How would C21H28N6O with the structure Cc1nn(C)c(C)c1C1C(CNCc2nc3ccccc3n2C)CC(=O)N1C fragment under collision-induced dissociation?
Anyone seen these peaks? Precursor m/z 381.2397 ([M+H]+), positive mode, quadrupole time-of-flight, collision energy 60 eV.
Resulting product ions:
strong: 145.0766. medium: 110.0605 133.0768. weak: 92.0500 118.0655 128.0502 149.1081.
Collision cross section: 195.8
